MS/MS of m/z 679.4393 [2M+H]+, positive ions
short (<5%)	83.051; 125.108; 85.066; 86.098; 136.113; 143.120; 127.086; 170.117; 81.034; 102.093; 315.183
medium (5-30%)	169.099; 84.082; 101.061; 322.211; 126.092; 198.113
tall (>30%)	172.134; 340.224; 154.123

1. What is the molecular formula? C17H29N3O4
2. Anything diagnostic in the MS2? 84.082 = tetrahydropyridinium (piperidine type)
3. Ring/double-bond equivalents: 5
4. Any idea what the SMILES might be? CC(=O)N1CCC(NC(=O)N2CC(C)(C)OC3(CCOC3)C2)CC1
5. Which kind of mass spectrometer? Bruker timsTOF Pro 2
6. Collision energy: 60 eV
7. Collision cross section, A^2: 254.5
